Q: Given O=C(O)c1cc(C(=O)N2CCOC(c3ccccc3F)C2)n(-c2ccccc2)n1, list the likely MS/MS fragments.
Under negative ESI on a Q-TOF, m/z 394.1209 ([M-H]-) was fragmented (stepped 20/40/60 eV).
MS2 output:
350.1312[999] <C20H17FN3O2->
143.0614[136] <C9H7N2->
212.0829[93] <C12H10N3O->
351.1293[87]
92.0507[70]
119.0249[66]
137.0411[45] <C8H6FO->
141.0461[30] <C9H5N2->
Ion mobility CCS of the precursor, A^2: 203.4
